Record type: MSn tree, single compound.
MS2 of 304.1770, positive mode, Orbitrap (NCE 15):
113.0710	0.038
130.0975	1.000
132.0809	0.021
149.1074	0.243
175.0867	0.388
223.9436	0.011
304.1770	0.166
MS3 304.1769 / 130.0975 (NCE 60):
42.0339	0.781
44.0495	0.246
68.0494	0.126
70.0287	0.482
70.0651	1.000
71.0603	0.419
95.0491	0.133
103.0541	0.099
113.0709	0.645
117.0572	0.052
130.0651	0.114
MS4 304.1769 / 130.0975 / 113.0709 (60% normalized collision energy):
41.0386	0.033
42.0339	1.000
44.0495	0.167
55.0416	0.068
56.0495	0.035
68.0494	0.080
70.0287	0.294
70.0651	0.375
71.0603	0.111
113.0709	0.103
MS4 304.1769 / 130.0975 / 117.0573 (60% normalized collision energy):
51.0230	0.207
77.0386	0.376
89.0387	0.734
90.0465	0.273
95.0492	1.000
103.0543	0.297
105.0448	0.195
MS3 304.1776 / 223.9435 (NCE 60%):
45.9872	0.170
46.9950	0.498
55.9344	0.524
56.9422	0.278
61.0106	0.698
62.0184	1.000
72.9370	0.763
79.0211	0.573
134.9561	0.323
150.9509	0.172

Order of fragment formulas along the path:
C15H22N5O2+, minus C10H10N2O gives C5H12N3O+, minus H3N gives C5H9N2O+
ADDUCT: [M+H]+
FORMULA: C15H21N5O2
SMILES: O=C(NCCN1CCNC1=O)NC1CCCc2cccnc21
